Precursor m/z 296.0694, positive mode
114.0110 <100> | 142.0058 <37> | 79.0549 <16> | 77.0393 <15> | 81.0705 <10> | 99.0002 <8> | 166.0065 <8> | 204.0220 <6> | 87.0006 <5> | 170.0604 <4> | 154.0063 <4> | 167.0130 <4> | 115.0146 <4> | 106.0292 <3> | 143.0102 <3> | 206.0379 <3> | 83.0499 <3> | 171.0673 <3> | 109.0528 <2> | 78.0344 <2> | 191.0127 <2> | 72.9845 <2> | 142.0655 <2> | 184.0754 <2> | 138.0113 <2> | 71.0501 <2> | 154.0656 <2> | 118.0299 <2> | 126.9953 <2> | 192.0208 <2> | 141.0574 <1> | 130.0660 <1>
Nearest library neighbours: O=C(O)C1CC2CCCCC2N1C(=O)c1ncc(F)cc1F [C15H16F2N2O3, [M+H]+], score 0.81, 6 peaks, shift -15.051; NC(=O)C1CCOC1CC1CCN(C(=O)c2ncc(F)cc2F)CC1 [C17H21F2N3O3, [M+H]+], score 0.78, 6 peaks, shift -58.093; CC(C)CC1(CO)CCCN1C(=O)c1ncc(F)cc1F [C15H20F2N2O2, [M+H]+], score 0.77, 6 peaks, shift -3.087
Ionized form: [M+H-H2O]+
Possible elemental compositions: C7H15F4N3O4S (+2.4 ppm), C14H16ClNO5 (+3.2 ppm), C12H21ClFNOS2 (-3.3 ppm), C12H18ClF2NO2S (+3.8 ppm), C11H20ClNO5S (-7.6 ppm); 59 CHNOPSFCl formulas within 10 ppm
Formula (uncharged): C14H16ClNO5
Which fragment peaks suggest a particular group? 77.0393 = phenyl
Structure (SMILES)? O=C(O)CC1(C(=O)Nc2cccc(Cl)c2O)CCOCC1
Instrument: Bruker timsTOF Pro 2
Collision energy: 60 eV
Collision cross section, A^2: 162.2
